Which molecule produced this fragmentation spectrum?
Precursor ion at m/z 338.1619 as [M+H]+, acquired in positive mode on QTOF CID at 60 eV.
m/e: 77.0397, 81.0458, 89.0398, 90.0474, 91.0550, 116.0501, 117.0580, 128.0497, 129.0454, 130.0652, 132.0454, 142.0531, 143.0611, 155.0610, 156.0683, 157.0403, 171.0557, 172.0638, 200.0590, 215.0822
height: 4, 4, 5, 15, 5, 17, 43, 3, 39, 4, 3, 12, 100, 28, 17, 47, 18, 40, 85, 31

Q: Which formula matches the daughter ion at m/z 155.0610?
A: C10H7N2+
Q: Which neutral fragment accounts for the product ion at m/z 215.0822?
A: C6H9N3
Q: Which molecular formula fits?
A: C18H19N5O2
Q: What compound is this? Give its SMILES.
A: N1(C(=O)c2ccn(-c3cc(C)ccc3OC)n2)CC(n2cccn2)C1
Q: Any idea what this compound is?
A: 1-(2-methoxy-5-methylphenyl)-3-[3-(1H-pyrazol-1-yl)azetidine-1-carbonyl]-1H-pyrazole
